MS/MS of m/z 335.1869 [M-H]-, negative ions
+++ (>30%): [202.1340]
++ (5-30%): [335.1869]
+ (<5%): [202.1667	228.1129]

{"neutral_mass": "336.1950", "candidate_formulas": "C20H32S2 (-1.1 ppm), C15H24F4N4 (+1.4 ppm), C20H24N4O (-2.5 ppm), C17H33FOS2 (-4.5 ppm); 14 CHNOPSFCl formulas within 5 ppm", "formula": "C20H24N4O", "fragments": "202.1340 C12H16N3-", "rdbe": "11", "smiles": "CCC(C)C(NC(=O)NCc1ccccc1)c1nc2ccccc2[nH]1", "instrument": "Orbitrap ID-X", "collision_energy": "NCE 15"}
